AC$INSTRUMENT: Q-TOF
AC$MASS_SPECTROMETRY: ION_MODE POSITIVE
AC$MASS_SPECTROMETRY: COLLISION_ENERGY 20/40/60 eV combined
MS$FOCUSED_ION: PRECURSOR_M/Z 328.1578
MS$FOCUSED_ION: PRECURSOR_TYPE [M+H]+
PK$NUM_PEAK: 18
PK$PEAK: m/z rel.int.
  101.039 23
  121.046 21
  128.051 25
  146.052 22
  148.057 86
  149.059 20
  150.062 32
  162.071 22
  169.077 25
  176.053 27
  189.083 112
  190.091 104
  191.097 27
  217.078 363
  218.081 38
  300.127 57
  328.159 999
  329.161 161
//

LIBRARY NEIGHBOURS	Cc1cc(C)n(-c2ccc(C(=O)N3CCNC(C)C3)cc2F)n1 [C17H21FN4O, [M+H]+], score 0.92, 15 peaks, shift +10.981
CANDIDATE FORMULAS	C16H23ClFN3O (-2.6 ppm), C11H26ClN5O2S (+2.9 ppm), C17H18FN5O (+3.0 ppm); 34 CHNOPSFCl formulas within 10 ppm
FORMULA	C17H18FN5O
FRAGMENTS	300.127 C15H15FN5O+; 217.078 C12H10FN2O+; 190.091 C11H11FN2+; 189.083 C11H10FN2+
GROUPS	amide; benzene ring; pyrazole; aryl fluoride
SMILES	c1cc(C(=O)Nc2cnn(CC)c2)cc(F)c1-n1nc(C)cc1C
NAME	4-(3,5-dimethyl-1H-pyrazol-1-yl)-N-(1-ethyl-1H-pyrazol-4-yl)-3-fluorobenzamide
